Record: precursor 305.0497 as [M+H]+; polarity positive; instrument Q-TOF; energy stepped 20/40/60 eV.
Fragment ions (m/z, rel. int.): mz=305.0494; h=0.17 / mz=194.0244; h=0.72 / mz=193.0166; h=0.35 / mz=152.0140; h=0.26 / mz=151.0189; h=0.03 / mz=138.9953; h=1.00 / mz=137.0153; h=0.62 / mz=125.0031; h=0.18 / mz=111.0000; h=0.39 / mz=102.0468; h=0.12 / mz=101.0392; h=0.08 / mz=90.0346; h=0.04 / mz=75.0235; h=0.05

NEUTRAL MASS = 304.0415
PRECURSOR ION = C15H11ClFN2O2+
FRAGMENTS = 193.0166 C9H6ClN2O+, 111.0000 C6H4Cl+
FORMULA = C15H10ClFN2O2
RDBE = 11
GROUPS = benzene ring, aryl fluoride, aryl chloride
SMILES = Fc1ccccc1OCc1nnc(-c2ccc(Cl)cc2)o1
